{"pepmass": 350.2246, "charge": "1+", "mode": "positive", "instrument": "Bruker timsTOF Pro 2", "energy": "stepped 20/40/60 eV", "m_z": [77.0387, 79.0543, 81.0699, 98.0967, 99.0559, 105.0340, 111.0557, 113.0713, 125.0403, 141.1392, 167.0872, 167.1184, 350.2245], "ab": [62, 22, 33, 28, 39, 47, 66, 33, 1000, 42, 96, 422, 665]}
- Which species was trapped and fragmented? [M+H]+
- Exact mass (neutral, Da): 349.2166
- Proposed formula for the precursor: C19H29FN3O2+
- Assign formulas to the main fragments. 167.1184 C9H15N2O+; 167.0872 C10H12FO+; 141.1392 C8H17N2+; 125.0403 C7H6FO+; 111.0557 C5H7N2O+; 105.0340 C7H5O+; 99.0559 C4H7N2O+; 77.0387 C6H5+
- What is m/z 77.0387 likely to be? C6H5+
- Name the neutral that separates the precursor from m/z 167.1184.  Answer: C10H14FNO
- Which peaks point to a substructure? 77.0387 = phenyl
- Deduce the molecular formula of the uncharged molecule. C19H28FN3O2
- Rings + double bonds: 7
- Substructures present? tertiary amine; urea; benzene ring; pyrrolidine; aryl fluoride
- SMILES: CC(C)Oc1ccc(CNC(=O)N2CCC3CCC(C2)N3C)cc1F
